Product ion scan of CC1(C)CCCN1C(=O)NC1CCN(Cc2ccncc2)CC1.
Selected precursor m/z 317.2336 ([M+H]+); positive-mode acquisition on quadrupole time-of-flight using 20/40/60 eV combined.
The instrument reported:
{"peak_mz": [83.0866,84.0821,92.0506,100.1129,126.0924,175.1240,218.1301,317.2340], "int": [11,20,5,10,31,19,100,82]}
Collision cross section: 177.8
